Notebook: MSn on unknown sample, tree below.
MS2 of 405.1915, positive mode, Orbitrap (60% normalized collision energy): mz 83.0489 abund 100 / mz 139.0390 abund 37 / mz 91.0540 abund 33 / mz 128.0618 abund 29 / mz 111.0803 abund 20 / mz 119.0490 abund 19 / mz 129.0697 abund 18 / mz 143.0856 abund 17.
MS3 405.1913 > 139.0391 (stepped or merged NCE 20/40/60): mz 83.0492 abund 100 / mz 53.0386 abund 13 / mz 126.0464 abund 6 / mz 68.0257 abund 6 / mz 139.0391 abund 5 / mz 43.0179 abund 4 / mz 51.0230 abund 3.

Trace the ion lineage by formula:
C22H29O7+ -(C15H22O4)-> C7H7O3+
ADDUCT	[M+H]+
FORMULA	C22H28O7
CLASS	Furofurans
SMILES	COc1cc(=O)oc(C=CC=CC=CC2OC3OC(C)C(C)(O)C3(C)C2O)c1C
NAME	Asteltoxin C
